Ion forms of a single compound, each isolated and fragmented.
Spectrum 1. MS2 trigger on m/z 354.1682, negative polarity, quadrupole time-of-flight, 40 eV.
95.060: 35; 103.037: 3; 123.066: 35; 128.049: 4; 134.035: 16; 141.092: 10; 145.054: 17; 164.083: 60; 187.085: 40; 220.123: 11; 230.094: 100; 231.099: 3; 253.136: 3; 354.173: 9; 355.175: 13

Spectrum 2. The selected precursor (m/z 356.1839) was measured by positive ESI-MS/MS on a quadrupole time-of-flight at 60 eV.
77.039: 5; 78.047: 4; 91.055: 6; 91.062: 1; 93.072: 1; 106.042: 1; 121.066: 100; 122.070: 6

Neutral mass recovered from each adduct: 355.1755 from 354.1682 as [M-H]-; 355.1766 from 356.1839 as [M+H]+.
{"formula": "C17H21N7O2", "fragments": "from the [M-H]- precursor, 230.094 C12H12N3O2-, 164.083 C8H10N3O-, 123.066 C5H7N4-", "smiles": "CCCC(NC(=O)c1cnn(Cc2ccc(OC)cc2)c1)c1nnn[nH]1"}
